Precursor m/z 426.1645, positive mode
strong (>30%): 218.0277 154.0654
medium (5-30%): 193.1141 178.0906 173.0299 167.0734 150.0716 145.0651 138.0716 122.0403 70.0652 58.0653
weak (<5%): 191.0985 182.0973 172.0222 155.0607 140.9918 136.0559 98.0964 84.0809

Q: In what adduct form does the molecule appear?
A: [M+H]+
Q: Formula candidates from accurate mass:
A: C23H24FN3O2S (-0.2 ppm), C20H22F3N3O4 (+2.3 ppm), C10H29ClFN9O2S2 (+3.3 ppm), C18H27N5O3S2 (+4.0 ppm); 84 CHNOPSFCl formulas within 5 ppm
Q: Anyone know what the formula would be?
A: C23H24FN3O2S
Q: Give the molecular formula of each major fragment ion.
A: 218.0277 C11H8NO2S+; 154.0654 C11H8N+; 150.0716 C9H9FN+; 138.0716 C8H9FN+; 70.0652 C4H8N+
Q: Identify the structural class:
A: Benzenoids > Naphthalenes > Naphthalene sulfonic acids and derivatives
Q: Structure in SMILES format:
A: c1ccc2c3c(cccc13)S(=O)(=O)N2CCCN1CCN(c2ccc(F)cc2)CC1
Q: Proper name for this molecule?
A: Fananserin
Q: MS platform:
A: Orbitrap ID-X
Q: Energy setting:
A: NCE 60
